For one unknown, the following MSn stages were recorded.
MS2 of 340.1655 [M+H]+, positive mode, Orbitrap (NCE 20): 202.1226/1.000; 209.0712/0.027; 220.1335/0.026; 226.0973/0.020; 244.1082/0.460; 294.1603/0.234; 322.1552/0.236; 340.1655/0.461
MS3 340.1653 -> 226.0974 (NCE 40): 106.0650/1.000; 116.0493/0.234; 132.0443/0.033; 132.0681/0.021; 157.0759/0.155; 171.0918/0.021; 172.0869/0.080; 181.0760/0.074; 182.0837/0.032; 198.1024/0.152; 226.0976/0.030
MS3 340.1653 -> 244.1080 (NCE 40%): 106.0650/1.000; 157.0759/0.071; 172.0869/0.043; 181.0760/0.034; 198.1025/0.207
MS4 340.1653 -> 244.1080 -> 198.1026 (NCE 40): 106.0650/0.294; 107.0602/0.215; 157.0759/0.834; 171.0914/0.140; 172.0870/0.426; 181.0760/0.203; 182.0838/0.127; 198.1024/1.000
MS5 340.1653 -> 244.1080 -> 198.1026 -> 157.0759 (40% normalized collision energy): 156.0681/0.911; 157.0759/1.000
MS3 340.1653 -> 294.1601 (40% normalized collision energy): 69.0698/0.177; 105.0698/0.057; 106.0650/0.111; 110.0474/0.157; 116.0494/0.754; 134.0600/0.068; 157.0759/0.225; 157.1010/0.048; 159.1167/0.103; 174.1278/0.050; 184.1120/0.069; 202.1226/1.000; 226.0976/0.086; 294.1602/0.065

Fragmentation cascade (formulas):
C19H22N3O3+ -(C6H10O2)-> C13H12N3O+
C19H22N3O3+ -(C6H8O)-> C13H14N3O2+ -(CH2O2)-> C12H12N3+ -(C2H3N)-> C10H9N2+
C19H22N3O3+ -(CH2O2)-> C18H20N3O+
Formula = C19H21N3O3
Smiles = OC(=O)c1cccc(NCc2cccc(NC(=O)C3CCCC3)c2)n1
